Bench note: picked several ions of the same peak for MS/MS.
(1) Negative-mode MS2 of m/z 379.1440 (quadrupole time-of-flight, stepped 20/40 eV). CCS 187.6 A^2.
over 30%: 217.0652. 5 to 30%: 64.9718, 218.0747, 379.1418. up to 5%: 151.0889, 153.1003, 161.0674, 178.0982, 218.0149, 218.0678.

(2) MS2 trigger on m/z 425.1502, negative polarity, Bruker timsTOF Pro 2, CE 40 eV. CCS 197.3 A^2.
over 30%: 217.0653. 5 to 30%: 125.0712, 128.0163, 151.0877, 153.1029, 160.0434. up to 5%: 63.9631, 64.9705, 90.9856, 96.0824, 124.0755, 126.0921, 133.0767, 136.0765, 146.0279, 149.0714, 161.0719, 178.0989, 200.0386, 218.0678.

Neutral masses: 380.1513 from 379.1440 as [M-H]-, 380.1520 from 425.1502 as [M+HCOO]-.
1. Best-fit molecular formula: C17H24N4O4S
2. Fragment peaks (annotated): from the [M-H]- precursor, 217.0652 C8H13N2O3S-; 178.0982 C9H12N3O-; 64.9718 HO2S-
3. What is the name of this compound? N2-[(3-ethylpyridin-4-yl)methyl]-N8-methyl-5,5-dioxo-5lambda6-thia-2-azaspiro[3.4]octane-2,8-dicarboxamide
4. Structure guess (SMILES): CCc1cnccc1CNC(=O)N1CC2(C1)C(C(=O)NC)CCS2(=O)=O
